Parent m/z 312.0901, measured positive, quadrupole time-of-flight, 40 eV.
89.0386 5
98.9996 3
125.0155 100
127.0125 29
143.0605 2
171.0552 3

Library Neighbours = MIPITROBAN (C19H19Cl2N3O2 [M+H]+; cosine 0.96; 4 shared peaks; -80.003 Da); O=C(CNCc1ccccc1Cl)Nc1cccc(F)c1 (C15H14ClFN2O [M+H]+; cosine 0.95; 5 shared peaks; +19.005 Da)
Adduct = [M+H]+
Formula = C17H14ClN3O
Fragments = 171.0552 C10H7N2O+, 125.0155 C7H6Cl+, 89.0386 C7H5+
Diagnostic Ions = 125.0155 = chlorobenzyl
Smiles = O=C(NCc1ccc(Cl)cc1)c1cccc(-n2cccn2)c1
